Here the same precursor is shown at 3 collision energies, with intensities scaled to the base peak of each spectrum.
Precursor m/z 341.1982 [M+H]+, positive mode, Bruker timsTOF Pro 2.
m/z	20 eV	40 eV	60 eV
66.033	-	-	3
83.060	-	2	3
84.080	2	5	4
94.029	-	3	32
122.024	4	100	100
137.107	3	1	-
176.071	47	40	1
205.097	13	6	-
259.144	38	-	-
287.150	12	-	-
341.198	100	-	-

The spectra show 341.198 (C19H25N4O2+) as the strongest signal at low energy, with 122.024 (C6H4NO2+) taking its place at high energy.
- Fragment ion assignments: 287.150 C15H19N4O2+; 259.144 C15H19N2O2+; 205.097 C11H13N2O2+; 176.071 C10H10NO2+; 122.024 C6H4NO2+; 94.029 C5H4NO+
- Give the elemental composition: C19H24N4O2
- Structure, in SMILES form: Cc1nccn1C1CCCN(C(=O)c2ccc(OCC3CC3)nc2)C1
- Name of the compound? 2-(cyclopropylmethoxy)-5-[3-(2-methyl-1H-imidazol-1-yl)piperidine-1-carbonyl]pyridine
